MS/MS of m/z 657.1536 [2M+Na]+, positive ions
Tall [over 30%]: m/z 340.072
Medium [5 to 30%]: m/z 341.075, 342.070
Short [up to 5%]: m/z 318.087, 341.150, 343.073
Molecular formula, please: C17H16ClNO3. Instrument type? Bruker timsTOF Pro 2. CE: 20 eV. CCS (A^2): 233.4.
